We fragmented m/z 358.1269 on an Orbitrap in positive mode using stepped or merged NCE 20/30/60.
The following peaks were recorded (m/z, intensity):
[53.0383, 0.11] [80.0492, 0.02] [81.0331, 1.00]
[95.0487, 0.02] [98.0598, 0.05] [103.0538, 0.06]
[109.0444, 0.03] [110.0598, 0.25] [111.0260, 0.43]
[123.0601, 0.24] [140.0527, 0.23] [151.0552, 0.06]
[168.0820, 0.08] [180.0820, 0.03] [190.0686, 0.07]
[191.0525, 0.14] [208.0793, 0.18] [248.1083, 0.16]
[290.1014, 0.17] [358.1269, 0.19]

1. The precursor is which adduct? [M+H]+
2. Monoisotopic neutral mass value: 357.1199
3. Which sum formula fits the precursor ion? C20H21FNO2S+
4. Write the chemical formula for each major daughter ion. 111.0260 C6H7S+; 110.0598 C6H8NO+; 81.0331 C5H5O+
5. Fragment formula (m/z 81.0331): C5H5O+
6. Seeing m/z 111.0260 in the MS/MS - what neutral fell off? C14H14FNO2
7. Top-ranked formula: C20H20FNO2S
8. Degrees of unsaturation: 11
9. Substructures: amide; benzene ring; furan; thiophene; aryl fluoride
10. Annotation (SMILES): O=C(CCc1ccccc1F)N(CCc1cccs1)Cc1ccoc1
